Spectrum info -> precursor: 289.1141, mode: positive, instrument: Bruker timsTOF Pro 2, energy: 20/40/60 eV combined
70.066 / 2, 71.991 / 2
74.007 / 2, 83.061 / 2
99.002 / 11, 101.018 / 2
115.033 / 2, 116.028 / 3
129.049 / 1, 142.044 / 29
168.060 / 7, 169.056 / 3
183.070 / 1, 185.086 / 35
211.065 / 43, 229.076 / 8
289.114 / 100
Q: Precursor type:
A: [M+H]+
Q: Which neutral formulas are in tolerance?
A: C9H22FN2O3PS (-1.6 ppm), C11H14F6N2 (+2.4 ppm), C11H17FN4O2S (+4.2 ppm), C8H21FN4O2S2 (-7.5 ppm), C8H13FN8O3 (-9.2 ppm); 37 CHNOPSFCl formulas within 10 ppm
Q: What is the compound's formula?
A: C11H17FN4O2S
Q: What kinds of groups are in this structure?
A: carbamate; piperazine
Q: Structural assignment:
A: C1CN(C(=O)OCCCF)CCN1c1nnc(C)s1
